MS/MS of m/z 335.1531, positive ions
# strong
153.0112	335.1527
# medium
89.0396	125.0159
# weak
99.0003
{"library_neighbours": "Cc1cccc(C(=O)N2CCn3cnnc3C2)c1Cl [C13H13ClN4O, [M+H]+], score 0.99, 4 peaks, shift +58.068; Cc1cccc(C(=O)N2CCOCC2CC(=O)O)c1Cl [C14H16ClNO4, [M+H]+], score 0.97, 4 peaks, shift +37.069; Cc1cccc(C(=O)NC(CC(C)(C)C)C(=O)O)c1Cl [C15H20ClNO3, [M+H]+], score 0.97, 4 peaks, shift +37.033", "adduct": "[M+H]+", "formula": "C18H23ClN2O2", "smiles": "CC(=O)N1CCC2CN(C(=O)c3ccc(C)cc3Cl)CC2CC1", "instrument": "Bruker timsTOF Pro 2", "collision_energy": "stepped 20/40/60 eV", "ccs": "174.9"}
